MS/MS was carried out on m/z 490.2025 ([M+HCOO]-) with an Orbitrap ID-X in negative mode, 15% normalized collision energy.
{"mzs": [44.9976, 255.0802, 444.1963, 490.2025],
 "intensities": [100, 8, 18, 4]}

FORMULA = C23H31N3O4S
GROUPS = amide, methoxy, aniline nitrogen, sulfonamide, benzene ring, piperazine
SMILES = COc1ccccc1N1CCN(S(=O)(=O)CCNC(=O)CCCc2ccccc2)CC1
